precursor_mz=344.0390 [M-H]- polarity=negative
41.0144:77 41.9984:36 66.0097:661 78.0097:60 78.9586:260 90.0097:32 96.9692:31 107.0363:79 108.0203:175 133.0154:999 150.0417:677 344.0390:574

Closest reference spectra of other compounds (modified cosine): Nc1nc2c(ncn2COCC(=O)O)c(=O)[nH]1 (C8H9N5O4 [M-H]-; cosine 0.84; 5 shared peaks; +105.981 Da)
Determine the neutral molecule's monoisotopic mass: 345.0474
Predicted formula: C10H12N5O7P
Which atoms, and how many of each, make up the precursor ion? C10H11N5O7P-
IHD? 8
Which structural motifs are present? alcohol; phosphate; guanidine
Which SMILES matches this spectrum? N1=C(N)N=C2C(N=CN2C2OC3COP(=O)(O)OC3C2O)C1=O
Instrument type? Orbitrap ID-X, MSn scans merged into one pseudo-MS2
Energy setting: stepped or merged NCE 20/40/45/60
